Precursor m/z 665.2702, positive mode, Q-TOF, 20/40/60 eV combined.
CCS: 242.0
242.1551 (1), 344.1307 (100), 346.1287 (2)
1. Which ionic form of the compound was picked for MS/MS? [2M+Na]+
2. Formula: C17H23NO3S
